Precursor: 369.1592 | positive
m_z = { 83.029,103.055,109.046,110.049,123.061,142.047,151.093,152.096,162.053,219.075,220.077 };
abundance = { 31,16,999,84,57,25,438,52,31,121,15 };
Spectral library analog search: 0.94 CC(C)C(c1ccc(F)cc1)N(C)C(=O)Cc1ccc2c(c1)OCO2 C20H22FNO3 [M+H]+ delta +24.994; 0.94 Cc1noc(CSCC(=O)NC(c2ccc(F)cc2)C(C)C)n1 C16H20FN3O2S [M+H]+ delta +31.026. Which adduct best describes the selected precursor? [M+H]+. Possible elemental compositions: C19H20F4N2O (+2.0 ppm), C17H25N2O5P (+4.9 ppm), C12H26ClN6O3P (+7.3 ppm); 83 CHNOPSFCl formulas within 10 ppm. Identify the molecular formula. C19H20F4N2O. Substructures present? amide; secondary amine; benzene ring; trifluoromethyl; aryl fluoride. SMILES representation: FC(F)(F)c1ccccc1NC(=O)CNC(c1ccc(F)cc1)C(C)C. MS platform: Bruker timsTOF Pro 2. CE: stepped 20/40/60 eV. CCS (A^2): 184.1.
